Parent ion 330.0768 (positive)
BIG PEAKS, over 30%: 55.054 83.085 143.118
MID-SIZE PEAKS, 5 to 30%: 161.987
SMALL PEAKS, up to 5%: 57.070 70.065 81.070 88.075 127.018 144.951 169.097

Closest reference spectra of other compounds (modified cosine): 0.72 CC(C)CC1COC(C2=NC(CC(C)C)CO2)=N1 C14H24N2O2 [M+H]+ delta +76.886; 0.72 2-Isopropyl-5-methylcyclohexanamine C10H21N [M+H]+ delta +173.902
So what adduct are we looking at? [M+H]+
What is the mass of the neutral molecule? 329.0698
Molecular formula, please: C14H17Cl2N3O2
Precursor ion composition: C14H18Cl2N3O2+
Rings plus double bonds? 7
Structure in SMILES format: O=C(NNC(=O)C1CCCCC1)Nc1ccc(Cl)c(Cl)c1
Instrument: Orbitrap ID-X
CE: NCE 60%
